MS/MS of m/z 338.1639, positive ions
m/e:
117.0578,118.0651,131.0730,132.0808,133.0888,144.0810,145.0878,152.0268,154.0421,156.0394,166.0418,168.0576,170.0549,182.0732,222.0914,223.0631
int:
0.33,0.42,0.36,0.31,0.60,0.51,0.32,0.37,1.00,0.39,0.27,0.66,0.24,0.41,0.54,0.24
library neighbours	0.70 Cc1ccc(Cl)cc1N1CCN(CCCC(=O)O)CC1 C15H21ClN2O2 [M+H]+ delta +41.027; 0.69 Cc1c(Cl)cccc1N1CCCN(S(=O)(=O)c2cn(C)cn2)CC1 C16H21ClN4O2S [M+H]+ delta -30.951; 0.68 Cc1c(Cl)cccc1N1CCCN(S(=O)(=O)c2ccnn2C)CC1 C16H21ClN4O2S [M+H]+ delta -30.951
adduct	[M+H]+
neutral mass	337.1557
candidate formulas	C17H24ClN3O2 (+2.7 ppm), C14H28ClN3O2S (-7.3 ppm), C10H21ClFN9O (+7.3 ppm), C14H24FNO7 (+8.7 ppm); 38 CHNOPSFCl formulas within 10 ppm
formula	C17H24ClN3O2
fragments	182.0732 C10H13ClN+, 168.0576 C9H11ClN+, 154.0421 C8H9ClN+, 152.0268 C8H7ClN+, 144.0810 C10H10N+, 133.0888 C9H11N+, 131.0730 C9H9N+, 118.0651 C8H8N+
smiles	CCNC(=O)CC(=O)N1CCCN(c2cccc(Cl)c2C)CC1
instrument	Bruker timsTOF Pro 2
collision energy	60 eV
ccs	176.6
